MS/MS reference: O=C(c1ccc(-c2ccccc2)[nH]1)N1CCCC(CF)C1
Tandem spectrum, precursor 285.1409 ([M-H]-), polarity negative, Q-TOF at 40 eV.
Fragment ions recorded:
strong (>30%): 141.057 [C10H7N-] 142.066 [C10H8N-] 265.136 [C17H17N2O-]
medium (5-30%): 170.063 [C11H8NO-] 197.071 237.101
CCS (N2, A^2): 169.6
